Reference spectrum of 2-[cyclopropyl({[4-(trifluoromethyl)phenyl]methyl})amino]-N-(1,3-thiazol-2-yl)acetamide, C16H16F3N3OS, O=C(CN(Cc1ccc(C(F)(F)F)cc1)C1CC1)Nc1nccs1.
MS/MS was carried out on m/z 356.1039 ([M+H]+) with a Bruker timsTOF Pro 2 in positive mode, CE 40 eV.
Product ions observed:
mz,intensity
101.0171,46
141.0487,52
159.0425,999
199.0730,21
228.1005,185
256.0950,33
